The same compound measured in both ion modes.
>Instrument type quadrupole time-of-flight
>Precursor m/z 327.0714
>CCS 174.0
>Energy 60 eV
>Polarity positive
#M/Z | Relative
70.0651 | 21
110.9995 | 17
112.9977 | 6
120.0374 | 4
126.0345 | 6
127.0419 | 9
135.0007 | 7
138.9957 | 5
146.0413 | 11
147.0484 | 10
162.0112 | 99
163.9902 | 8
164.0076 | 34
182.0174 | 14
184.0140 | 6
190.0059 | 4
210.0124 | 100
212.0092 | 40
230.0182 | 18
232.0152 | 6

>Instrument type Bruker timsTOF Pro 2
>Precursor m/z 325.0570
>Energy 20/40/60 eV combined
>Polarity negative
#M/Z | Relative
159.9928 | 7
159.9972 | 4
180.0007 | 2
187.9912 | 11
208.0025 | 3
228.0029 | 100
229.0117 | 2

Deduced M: 326.0641 from 327.0714 as [M+H]+; 326.0643 from 325.0570 as [M-H]-.
Q: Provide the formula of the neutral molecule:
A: C15H13ClF2N2O2
Q: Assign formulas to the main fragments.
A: from the [M-H]- precursor, 228.0029 C10H5ClF2NO-; 187.9912 C10H3ClNO-
Q: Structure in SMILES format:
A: O=C(COc1cc(C(F)F)nc2ccc(Cl)cc12)NC1CC1
Q: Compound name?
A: 2-{[6-chloro-2-(difluoromethyl)quinolin-4-yl]oxy}-N-cyclopropylacetamide
